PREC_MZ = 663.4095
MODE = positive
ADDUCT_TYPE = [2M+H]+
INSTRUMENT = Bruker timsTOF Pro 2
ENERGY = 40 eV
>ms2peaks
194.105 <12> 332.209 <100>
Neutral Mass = 331.2008
Precursor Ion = C34H51N10O4+
Fragments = 332.209 C17H26N5O2+, 194.105 C8H12N5O+
Formula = C17H25N5O2
Rdbe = 8
Groups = amide
Smiles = CC1CC(C)CC(C(=O)N(C)Cc2nnc3c(=O)n(C)ccn23)C1
